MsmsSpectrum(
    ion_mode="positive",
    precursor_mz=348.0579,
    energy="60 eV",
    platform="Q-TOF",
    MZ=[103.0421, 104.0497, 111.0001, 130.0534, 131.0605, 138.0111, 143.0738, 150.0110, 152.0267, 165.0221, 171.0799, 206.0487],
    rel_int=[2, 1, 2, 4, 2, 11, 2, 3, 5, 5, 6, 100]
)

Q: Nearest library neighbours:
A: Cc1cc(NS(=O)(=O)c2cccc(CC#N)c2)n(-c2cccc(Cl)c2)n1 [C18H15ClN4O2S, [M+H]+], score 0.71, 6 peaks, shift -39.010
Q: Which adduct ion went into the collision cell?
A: [M+H]+
Q: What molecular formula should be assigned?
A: C16H14ClN3O2S
Q: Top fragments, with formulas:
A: 206.0487 C10H9ClN3+
Q: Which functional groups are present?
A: sulfone; benzene ring; aryl chloride
Q: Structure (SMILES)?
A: Cn1c(CS(=O)(=O)c2ccccc2)nnc1-c1ccc(Cl)cc1
